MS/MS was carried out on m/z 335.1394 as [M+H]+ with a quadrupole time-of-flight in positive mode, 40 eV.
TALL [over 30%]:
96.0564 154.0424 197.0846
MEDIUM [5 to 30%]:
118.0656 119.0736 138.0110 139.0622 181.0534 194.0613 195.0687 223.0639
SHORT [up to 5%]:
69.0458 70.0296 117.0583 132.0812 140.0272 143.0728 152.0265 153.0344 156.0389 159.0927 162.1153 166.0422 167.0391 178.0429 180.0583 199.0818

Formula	C15H19ClN6O
Fragments	197.0846 C10H14ClN2+; 154.0424 C8H9ClN+; 96.0564 C4H6N3+
Smiles	Cn1cnc(CNC(=O)N2CCN(c3ccccc3Cl)CC2)n1
